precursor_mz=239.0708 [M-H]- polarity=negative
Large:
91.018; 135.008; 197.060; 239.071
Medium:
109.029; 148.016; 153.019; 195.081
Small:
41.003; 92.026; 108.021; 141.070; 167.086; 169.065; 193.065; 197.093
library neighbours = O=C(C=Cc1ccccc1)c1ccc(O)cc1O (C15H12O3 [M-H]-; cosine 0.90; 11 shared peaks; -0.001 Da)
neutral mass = 240.0786
formula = C15H12O3
precursor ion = C15H11O3-
fragments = 197.060 C13H9O2-; 195.081 C14H11O-; 148.016 C8H4O3-; 135.008 C7H3O3-; 91.018 C6H3O-
class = Flavonoids
np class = Shikimates and Phenylpropanoids > Flavonoids > Flavanones
smiles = O=C1CC(c2ccccc2)Oc2cc(O)ccc21
name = 7-hydroxyflavanone
reported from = Virola surinamensis, Zuccagnia punctata and others
instrument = Orbitrap ID-X
collision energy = 45% (normalized)
